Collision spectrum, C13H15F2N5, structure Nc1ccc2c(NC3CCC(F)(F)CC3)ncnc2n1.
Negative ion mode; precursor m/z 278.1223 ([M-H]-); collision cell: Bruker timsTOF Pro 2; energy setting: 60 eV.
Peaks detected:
>30%: 159.0673 [C8H7N4-], 133.0511, 160.0636 [C7H6N5-], 91.0301, 116.0247, 184.0620 [C9H6N5-]
5-30%: 186.0781 [C9H8N5-], 171.0548 [C8H5N5-], 157.0510 [C8H5N4-], 132.0557 [C7H6N3-], 158.0469 [C7H4N5-], 118.0399, 145.0512 [C7H5N4-]
<5%: 117.0450, 170.0455 [C8H4N5-], 119.0339
Collision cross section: 163.6
